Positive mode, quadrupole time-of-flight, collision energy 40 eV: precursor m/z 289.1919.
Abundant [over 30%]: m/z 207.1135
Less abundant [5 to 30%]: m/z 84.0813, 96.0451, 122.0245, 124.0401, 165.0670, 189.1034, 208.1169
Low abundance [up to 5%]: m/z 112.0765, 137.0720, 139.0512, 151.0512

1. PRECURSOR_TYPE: [M+H]+
2. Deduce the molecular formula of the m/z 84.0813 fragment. C5H10N+
3. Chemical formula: C17H24N2O2
4. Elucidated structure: CC1CCCN1C(=O)c1ccnc(OC2CCCCC2)c1
5. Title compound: 2-(cyclohexyloxy)-4-(2-methylpyrrolidine-1-carbonyl)pyridine
